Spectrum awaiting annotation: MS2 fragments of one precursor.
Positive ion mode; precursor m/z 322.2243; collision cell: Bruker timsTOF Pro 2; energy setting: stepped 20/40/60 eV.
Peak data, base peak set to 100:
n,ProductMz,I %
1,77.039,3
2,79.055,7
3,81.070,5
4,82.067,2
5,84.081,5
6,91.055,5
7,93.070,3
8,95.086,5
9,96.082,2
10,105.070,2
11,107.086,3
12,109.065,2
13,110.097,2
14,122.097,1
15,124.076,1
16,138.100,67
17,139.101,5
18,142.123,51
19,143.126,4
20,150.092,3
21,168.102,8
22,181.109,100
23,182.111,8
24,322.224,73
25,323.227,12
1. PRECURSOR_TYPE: [M+H]+
2. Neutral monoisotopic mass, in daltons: 321.2165
3. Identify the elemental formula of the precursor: C16H28N5O2+
4. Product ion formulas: 181.109 C8H13N4O+, 168.102 C9H14NO2+, 142.123 C8H16NO+
5. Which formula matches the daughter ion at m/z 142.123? C8H16NO+
6. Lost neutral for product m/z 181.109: C8H15NO
7. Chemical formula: C16H27N5O2
8. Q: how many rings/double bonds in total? 6
9. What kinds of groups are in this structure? urea, pyrrolidine
10. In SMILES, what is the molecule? O1CCC2(CC1)CCN(C(=O)NCc1n[nH]c(C(C)(C)C)n1)C2
